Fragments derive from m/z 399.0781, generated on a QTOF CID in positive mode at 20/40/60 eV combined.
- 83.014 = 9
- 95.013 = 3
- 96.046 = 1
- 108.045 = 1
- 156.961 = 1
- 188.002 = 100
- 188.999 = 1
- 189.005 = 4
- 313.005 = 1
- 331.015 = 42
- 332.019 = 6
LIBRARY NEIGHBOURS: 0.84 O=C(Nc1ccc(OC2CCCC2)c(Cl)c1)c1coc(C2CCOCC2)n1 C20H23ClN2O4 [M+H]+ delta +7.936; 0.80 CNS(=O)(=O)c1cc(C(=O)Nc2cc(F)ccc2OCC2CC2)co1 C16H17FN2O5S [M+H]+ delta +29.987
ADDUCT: [M+H]+
FORMULA: C17H19ClN2O5S
SMILES: c1(Cl)ccc(OCC2CCC2)c(NC(=O)c2coc(S(=O)(=O)NC)c2)c1
